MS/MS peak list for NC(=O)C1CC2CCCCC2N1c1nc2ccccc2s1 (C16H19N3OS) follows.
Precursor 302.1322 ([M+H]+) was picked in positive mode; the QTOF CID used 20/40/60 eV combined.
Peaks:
257.1113:999 302.1328:716 177.0485:237 81.0705:168 79.0548:148 285.1060:110 151.0330:92 163.0331:72 240.0846:65 136.0219:53 189.0486:47 77.0392:47
